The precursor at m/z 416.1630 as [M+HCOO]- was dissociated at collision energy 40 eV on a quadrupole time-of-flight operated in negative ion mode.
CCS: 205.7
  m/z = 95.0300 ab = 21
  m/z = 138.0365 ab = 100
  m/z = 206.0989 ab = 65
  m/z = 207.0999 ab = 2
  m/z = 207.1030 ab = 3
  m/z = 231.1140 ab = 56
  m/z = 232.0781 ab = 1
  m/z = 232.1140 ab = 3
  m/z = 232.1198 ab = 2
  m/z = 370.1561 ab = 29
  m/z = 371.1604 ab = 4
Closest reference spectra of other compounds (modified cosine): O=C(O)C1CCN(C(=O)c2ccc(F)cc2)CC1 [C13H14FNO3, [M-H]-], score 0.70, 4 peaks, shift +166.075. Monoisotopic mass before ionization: 371.1645. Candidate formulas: C20H22FN3O3 (+0.7 ppm), C23H21N3O2 (+3.8 ppm), C13H19F2N9O2 (+4.9 ppm); 70 CHNOPSFCl formulas within 10 ppm. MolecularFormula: C20H22FN3O3. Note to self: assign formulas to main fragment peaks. 370.1561 C20H21FN3O3-; 231.1140 C13H15N2O2-; 206.0989 C12H13FNO-; 138.0365 C7H5FNO-; 95.0300 C6H4F-. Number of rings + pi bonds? 11. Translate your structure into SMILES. COc1ccc(CNC(=O)C2CCN(C(=O)c3ccc(F)cc3)CC2)cn1.
